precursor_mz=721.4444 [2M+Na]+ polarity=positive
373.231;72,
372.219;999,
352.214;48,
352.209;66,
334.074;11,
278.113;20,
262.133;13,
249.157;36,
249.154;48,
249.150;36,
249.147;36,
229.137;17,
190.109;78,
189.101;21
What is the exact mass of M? 349.2278. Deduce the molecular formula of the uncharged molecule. C18H28FN5O. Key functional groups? tertiary amine; urea; pyrrolidine; pyrazole. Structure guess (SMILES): CN(CC1CC(F)CN1Cc1ccnn1C)C(=O)NC1C=CCCC1. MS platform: Bruker timsTOF Pro 2. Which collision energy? 60 eV. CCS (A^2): 261.8.
